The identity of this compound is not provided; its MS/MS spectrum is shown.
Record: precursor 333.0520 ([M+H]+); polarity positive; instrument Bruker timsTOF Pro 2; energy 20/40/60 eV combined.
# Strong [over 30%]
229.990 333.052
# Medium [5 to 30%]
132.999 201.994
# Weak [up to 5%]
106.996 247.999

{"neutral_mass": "332.0442", "formula": "C13H11F3N2O3S", "groups": "amide; alcohol; benzene ring; thiazole; trifluoromethyl", "smiles": "O=C(c1cccc2sc(C(F)(F)F)nc12)N1CC(O)(CO)C1"}
